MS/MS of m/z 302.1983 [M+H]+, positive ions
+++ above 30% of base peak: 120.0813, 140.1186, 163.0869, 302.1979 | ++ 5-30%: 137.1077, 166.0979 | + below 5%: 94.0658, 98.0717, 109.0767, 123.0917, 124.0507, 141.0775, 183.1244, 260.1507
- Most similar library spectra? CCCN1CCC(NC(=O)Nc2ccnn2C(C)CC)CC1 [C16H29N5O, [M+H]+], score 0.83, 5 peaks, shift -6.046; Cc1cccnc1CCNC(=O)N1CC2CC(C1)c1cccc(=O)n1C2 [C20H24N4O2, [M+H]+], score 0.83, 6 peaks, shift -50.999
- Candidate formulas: C16H23N5O (+2.5 ppm), C14H28N3O2P (-3.0 ppm), C10H25F2N5O3 (-5.1 ppm), C11H23F4N5 (+6.9 ppm), C15H27NO5 (+7.0 ppm); 10 CHNOPSFCl formulas within 10 ppm
- Identify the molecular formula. C16H23N5O
- Assign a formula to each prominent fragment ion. 183.1244 C8H15N4O+, 166.0979 C8H12N3O+, 163.0869 C9H11N2O+, 140.1186 C7H14N3+, 137.1077 C8H13N2+, 120.0813 C8H10N+
- Annotated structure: c1ccncc1CC(C)NC(=O)Nc1cn(C)nc1C(C)C
- MS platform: Bruker timsTOF Pro 2
- Energy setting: 20 eV
- Collision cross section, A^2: 176.1
